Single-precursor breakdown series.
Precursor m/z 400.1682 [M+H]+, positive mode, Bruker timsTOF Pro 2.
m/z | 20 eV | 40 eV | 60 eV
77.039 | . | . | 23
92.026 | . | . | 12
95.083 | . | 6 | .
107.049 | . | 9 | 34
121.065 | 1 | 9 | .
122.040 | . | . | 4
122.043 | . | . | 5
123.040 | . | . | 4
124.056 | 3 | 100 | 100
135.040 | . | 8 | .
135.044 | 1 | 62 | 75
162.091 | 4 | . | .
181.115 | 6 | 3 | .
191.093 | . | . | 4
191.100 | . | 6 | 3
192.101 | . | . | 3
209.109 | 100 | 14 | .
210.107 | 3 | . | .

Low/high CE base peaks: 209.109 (C11H14FN2O+) / 124.056 (C7H7FN+).
Fragments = 209.109 C11H14FN2O+; 135.044 C8H7O2+; 124.056 C7H7FN+; 107.049 C7H7O+
Formula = C21H22FN3O4
Smiles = COc1cccc(C(=O)NCC(=O)N(C)C2CCN(c3ccccc3F)C2=O)c1
Name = N-[1-(2-fluorophenyl)-2-oxopyrrolidin-3-yl]-2-[(3-methoxyphenyl)formamido]-N-methylacetamide
